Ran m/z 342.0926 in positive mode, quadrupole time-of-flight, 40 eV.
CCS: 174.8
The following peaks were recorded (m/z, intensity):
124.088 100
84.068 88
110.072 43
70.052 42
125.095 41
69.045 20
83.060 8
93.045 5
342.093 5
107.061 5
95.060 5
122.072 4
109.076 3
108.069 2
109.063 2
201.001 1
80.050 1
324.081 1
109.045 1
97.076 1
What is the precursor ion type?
[M+H]+
Which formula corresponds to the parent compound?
C14H16FN3O4S
Resolved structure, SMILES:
c1c(NS(=O)(=O)c2cc(F)c(C)c(C(=O)O)c2)c(CC)nn1C
